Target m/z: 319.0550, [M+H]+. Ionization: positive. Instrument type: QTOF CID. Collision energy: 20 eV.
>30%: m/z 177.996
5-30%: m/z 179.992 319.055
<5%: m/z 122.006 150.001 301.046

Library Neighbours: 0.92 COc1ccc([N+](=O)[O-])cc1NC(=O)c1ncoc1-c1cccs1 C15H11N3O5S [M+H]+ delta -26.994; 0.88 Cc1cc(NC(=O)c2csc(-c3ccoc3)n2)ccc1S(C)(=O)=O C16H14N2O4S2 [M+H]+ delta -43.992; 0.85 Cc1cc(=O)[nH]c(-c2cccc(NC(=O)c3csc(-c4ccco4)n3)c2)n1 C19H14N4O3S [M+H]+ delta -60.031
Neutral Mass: 318.0474
Candidate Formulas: C15H11FN2O3S (+0.9 ppm), C10H18Cl2FN2O2P (+3.2 ppm), C13H16FO4PS (-4.3 ppm); 88 CHNOPSFCl formulas within 10 ppm
Formula: C15H11FN2O3S
Groups: amide; methoxy; benzene ring; thiophene; aryl fluoride
Smiles: COc1cc(F)ccc1NC(=O)c1ncoc1-c1cccs1
Name: N-(4-fluoro-2-methoxyphenyl)-5-(thiophen-2-yl)-1,3-oxazole-4-carboxamide
